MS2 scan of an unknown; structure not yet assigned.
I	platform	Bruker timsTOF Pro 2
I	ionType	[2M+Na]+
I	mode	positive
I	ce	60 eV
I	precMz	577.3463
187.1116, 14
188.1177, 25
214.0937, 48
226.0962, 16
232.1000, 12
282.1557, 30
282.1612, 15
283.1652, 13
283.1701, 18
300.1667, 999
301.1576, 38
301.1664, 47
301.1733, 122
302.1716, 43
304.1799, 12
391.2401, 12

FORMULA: C15H23N3O2
GROUPS: amide, alcohol, pyrazole
SMILES: Cc1cc(NC(=O)C2(O)CCCC2)nn1C(C)C1CC1
